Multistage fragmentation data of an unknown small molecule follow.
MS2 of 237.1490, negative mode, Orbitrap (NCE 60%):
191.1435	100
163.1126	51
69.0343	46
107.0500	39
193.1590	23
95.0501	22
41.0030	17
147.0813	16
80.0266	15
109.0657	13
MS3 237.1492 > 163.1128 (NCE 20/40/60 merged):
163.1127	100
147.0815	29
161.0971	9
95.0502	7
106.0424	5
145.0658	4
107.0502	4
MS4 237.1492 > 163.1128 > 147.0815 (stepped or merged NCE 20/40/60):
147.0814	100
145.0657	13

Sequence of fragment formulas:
C14H21O3- -(C3H6O2)-> C11H15O- -(CH4)-> C10H11O-
- Selected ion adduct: [M-H]-
- Molecular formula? C14H22O3
- Class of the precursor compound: Organic acids and derivatives > Hydroxy acids and derivatives > Beta hydroxy acids and derivatives
- Give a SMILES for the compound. CC1(C)CCCC2(C)C=C(C(=O)O)C(O)CC12
- Record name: 3-hydroxy-5,5,8a-trimethyl-3,4,4a,6,7,8-hexahydronaphthalene-2-carboxylic acid
